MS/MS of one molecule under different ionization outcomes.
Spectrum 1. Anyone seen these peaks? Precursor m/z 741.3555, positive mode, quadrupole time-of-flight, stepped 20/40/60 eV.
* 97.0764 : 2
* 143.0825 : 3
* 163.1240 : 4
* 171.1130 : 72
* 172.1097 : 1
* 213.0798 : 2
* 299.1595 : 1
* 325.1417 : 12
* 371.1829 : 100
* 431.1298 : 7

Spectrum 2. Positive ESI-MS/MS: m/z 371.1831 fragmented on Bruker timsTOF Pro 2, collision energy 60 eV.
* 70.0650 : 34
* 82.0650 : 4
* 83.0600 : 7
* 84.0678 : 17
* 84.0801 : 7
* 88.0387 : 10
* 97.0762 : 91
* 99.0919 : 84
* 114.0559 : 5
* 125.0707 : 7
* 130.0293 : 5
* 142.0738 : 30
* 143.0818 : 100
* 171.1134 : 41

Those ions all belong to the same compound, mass 370.1741 from 741.3555 as [2M+H]+, 370.1758 from 371.1831 as [M+H]+.
Empirical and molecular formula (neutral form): C18H22N6O3. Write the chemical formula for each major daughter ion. from the [2M+H]+ precursor, 371.1829 C18H23N6O3+; 325.1417 C16H17N6O2+; 171.1130 C8H15N2O2+. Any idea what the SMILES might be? CCOC(=O)N1CCN(Cc2nnc3n(C)c(=O)c4ccccc4n23)CC1.
